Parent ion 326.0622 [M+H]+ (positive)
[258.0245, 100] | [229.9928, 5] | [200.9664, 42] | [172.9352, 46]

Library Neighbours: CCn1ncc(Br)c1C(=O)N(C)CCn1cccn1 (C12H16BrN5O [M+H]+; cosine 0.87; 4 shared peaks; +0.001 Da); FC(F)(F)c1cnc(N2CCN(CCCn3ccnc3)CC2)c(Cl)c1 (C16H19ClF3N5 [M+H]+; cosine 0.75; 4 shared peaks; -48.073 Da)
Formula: C12H16BrN5O
Fragments: 258.0245 C9H13BrN3O+; 229.9928 C7H9BrN3O+; 200.9664 C6H6BrN2O+; 172.9352 C4H2BrN2O+
Smiles: CCn1cc(Br)c(C(=O)N(C)CCn2cccn2)n1
Name: 4-bromo-1-ethyl-N-methyl-N-[2-(1H-pyrazol-1-yl)ethyl]-1H-pyrazole-3-carboxamide
Instrument: Bruker timsTOF Pro 2
Collision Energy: stepped 20/40/60 eV
